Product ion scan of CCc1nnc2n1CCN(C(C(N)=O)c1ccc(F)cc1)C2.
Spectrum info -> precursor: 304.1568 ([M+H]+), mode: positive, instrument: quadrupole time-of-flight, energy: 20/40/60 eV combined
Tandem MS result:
strong (>30%): 304.1573 124.0565
medium (5-30%): 153.1141 124.0877 152.1060 151.0985 125.0943 97.0452 110.0719
weak (<5%): 122.0532 137.0831 148.0566 111.0790 152.0513 233.1192 259.1356
